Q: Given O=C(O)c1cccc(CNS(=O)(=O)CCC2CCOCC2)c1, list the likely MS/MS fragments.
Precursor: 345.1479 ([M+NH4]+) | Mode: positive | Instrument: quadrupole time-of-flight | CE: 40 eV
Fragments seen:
M/Z: 135.0447,119.0496,147.0483,77.0398,95.0850,107.0500,175.0447,257.0584
Relative intensity: 100,65,17,15,13,10,9,8
annotation: C8H7O2+,C8H7O+,C6H11O2S+,C6H5+,C7H11+,C7H7O+,C7H11O3S+,-
Collision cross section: 250.1
